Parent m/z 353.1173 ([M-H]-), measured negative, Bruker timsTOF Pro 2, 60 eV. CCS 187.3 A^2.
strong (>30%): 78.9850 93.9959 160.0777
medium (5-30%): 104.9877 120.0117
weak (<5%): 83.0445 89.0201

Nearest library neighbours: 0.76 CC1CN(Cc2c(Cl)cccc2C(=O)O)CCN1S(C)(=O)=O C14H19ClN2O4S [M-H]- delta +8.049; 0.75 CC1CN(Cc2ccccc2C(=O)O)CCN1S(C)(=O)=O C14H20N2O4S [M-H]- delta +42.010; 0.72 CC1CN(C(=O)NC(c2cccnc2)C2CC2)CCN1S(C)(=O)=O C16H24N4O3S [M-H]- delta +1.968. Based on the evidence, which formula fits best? C16H22N2O5S. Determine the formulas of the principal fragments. 160.0777 C10H10NO-; 120.0117 C3H6NO2S-; 104.9877 C2H3NO2S-; 93.9959 CH4NO2S-; 78.9850 CH3O2S-. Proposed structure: CS(=O)(=O)N1CCCN(C(=O)CCc2ccc(C(=O)O)cc2)CC1.
